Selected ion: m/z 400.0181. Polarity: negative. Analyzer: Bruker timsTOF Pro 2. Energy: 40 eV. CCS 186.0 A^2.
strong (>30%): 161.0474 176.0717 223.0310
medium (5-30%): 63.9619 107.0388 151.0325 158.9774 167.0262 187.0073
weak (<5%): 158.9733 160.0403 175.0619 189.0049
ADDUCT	[M-H]-
NEUTRAL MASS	401.0255
PRECURSOR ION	C17H16Cl2NO4S-
FRAGMENTS	176.0717 C10H10NO2-; 161.0474 C9H7NO2-; 107.0388 C6H5NO-
FORMULA	C17H17Cl2NO4S
RDBE	9
GROUPS	amide; methoxy; benzene ring; aryl chloride
SMILES	COc1ccccc1NC(=O)C(C)S(=O)(=O)Cc1ccc(Cl)cc1Cl
